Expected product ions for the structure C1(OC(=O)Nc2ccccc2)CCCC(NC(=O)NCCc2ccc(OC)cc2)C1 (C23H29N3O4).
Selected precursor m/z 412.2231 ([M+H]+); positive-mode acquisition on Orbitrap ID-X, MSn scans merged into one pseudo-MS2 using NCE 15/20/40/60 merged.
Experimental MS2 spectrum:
strong (>30%): 56.0493 81.0696 98.0963 135.0803 152.1070 275.1757
medium (5-30%): 77.0385 79.0541 91.0541 95.0490 103.0541 105.0697 120.0440 138.0548 142.0862 195.1128 235.1443 293.1862 412.2233
weak (<5%): 116.1068
